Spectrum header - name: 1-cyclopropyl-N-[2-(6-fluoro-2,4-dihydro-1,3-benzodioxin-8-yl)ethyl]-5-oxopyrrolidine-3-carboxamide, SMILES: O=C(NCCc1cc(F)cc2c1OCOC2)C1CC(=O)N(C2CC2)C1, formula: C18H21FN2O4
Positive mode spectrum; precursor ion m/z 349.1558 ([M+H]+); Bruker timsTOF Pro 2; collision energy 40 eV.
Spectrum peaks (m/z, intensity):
70.0653   20 = C4H8N+, 123.0607   19 = C8H8F+, 124.0762   9 = C7H10NO+, 135.0606   13 = C9H8F+, 151.0559   90 = C9H8FO+, 171.0814   9, 191.0875   100 = C12H12FO+, 272.1086   15 = C16H15FNO2+
